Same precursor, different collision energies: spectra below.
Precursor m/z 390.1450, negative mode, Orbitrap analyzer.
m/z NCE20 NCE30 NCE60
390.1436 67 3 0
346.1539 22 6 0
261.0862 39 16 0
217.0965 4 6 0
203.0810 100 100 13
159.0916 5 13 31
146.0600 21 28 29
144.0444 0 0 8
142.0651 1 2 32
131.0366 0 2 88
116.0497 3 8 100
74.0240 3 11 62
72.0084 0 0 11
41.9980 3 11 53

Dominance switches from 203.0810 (C11H11N2O2-) to 116.0497 (C8H6N-) across the collision energy range.
What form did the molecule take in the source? [M-H]-. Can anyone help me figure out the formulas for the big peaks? 346.1539 C21H20N3O2-; 261.0862 C13H13N2O4-; 203.0810 C11H11N2O2-; 159.0916 C10H11N2-; 146.0600 C9H8NO-; 142.0651 C10H8N-; 131.0366 C8H5NO-; 116.0497 C8H6N-. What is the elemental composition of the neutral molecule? C22H21N3O4. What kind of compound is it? Carboxylic acids and derivatives. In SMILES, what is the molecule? C(=O)(Cn1ccc2cc(OC)ccc21)NC(Cc1c[nH]c2ccccc12)C(=O)O.
